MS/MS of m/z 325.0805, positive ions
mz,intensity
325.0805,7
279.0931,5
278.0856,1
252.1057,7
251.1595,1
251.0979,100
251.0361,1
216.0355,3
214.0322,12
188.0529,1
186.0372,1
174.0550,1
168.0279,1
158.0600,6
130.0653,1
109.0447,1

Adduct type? [M+H]+
Possible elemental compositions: C18H13FN2OS (-0.1 ppm), C12H13ClN6O3 (-1.7 ppm), C13H13F5N2S (+3.9 ppm); 41 CHNOPSFCl formulas within 5 ppm
Candidate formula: C18H13FN2OS
Deduce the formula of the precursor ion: C18H14FN2OS+
Annotate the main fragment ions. 279.0931 C17H12FN2O+, 252.1057 C16H13FN2+, 251.0979 C16H12FN2+, 214.0322 C12H8NOS+
Predicted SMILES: O=C1CSC(c2ccc3ccccc3n2)N1c1ccc(F)cc1
MS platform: Orbitrap ID-X
Which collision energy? 30% (normalized)
